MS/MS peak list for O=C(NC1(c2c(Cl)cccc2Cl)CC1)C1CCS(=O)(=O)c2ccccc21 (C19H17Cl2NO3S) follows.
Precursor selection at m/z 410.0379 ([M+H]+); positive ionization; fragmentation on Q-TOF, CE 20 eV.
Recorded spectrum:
over 30%: 181.0328 [C9H9O2S+], 202.0195 [C9H10Cl2N+], 410.0390 [C19H18Cl2NO3S+] | 5 to 30%: 184.9927 [C9H7Cl2+], 209.0274 [C10H9O3S+] | up to 5%: 135.0270 [C8H7S+]
CCS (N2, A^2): 182.5
